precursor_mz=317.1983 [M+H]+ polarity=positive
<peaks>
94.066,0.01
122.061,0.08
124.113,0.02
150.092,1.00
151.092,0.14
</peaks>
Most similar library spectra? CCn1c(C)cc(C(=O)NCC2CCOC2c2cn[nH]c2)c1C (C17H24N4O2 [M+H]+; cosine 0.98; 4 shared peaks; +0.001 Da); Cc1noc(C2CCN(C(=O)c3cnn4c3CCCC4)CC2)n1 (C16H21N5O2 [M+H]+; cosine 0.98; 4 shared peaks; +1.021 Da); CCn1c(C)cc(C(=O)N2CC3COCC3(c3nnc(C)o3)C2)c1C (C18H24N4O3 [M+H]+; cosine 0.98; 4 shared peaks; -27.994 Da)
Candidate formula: C17H24N4O2
2D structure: CCn1c(C)cc(C(=O)NC2CCOC2c2ccnn2C)c1C
Instrument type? Bruker timsTOF Pro 2
CE: 40 eV
CCS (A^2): 180.6
